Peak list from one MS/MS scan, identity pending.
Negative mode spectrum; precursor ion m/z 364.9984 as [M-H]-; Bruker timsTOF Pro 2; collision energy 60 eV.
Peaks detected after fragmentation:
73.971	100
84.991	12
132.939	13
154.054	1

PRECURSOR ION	C13H9ClF3N2O3S-
FORMULA	C13H10ClF3N2O3S
RDBE	8
GROUPS	amide, phenol, benzene ring, trifluoromethyl, aryl chloride
SMILES	CN(Cc1ccc(OC(F)(F)F)cc1)C(=O)c1snc(O)c1Cl
